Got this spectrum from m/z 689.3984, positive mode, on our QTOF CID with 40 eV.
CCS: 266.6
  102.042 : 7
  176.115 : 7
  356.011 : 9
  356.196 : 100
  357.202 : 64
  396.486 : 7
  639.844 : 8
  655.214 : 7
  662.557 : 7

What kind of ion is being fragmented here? [2M+Na]+. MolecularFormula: C18H27N3O3. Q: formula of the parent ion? C36H54N6NaO6+.
